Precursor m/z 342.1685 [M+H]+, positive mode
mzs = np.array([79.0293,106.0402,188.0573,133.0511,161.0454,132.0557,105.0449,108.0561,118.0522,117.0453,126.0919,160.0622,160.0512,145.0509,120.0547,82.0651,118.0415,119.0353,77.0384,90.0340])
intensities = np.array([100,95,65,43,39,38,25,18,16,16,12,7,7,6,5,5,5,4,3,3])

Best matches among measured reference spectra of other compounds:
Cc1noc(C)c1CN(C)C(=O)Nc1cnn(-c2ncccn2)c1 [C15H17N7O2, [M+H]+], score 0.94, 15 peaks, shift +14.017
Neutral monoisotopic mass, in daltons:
341.1600
Formula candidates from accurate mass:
C15H32ClNOS2 (-0.5 ppm), C12H27N3O6S (-2.4 ppm), C16H19N7O2 (+3.5 ppm); 44 CHNOPSFCl formulas within 10 ppm
Elemental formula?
C16H19N7O2
Best-matching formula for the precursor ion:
C16H20N7O2+
Major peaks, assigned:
188.0573 C8H6N5O+; 160.0622 C7H6N5+; 132.0557 C7H6N3+; 126.0919 C7H12NO+; 118.0522 C7H6N2+; 117.0453 C7H5N2+; 105.0449 C6H5N2+; 79.0293 C4H3N2+
Suggested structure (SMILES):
CCc1noc(CC)c1CNC(=O)Nc1cnn(-c2ncccn2)c1
MS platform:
Bruker timsTOF Pro 2
Which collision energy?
60 eV
CCS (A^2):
188.7
